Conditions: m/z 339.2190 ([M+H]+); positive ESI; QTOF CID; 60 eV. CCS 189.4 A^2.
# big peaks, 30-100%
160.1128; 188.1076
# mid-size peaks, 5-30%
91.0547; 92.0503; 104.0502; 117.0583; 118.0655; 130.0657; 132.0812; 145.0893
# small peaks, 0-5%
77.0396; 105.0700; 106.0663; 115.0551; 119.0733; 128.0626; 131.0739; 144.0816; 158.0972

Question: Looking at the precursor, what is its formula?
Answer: C20H27N4O+
Question: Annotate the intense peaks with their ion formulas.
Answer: 188.1076 C12H14NO+; 160.1128 C11H14N+; 132.0812 C9H10N+
Question: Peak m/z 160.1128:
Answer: C11H14N+
Question: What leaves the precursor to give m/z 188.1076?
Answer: C8H13N3
Question: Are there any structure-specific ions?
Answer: 77.0396 = phenyl
Question: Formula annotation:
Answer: C20H26N4O
Question: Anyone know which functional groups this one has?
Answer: amide, aniline nitrogen, benzene ring, piperidine, imidazole
Question: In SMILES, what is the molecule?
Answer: O=C(c1ccc(N2CCCCC2)cc1)N1CCCC(c2ncc[nH]2)C1
Question: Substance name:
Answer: 3-(1H-imidazol-2-yl)-1-[4-(piperidin-1-yl)benzoyl]piperidine
